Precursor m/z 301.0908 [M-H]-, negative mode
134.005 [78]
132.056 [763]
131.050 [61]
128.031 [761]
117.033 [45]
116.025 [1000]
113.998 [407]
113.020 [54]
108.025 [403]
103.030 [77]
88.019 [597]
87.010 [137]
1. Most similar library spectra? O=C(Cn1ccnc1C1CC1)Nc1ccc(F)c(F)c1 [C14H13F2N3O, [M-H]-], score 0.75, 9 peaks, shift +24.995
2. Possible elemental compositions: C15H12F2N4O (+0.5 ppm), C8H20FN4O3PS (+1.0 ppm), C9H14F4N4O3 (-7.0 ppm); 52 CHNOPSFCl formulas within 10 ppm
3. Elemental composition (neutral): C15H12F2N4O
4. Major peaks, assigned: 134.005 C7HFNO-; 132.056 C7H6N3-; 128.031 C6H4F2N-; 116.025 C6H2N3-; 113.020 C6H3F2-; 108.025 C6H3FN-; 103.030 C6H3N2-; 88.019 C6H2N-
5. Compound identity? 2-[(3-cyanopyridin-2-yl)(methyl)amino]-N-(3,5-difluorophenyl)acetamide
6. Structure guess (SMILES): CN(CC(=O)Nc1cc(F)cc(F)c1)c1ncccc1C#N
7. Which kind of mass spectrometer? Bruker timsTOF Pro 2
8. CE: 60 eV
9. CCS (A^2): 181.1
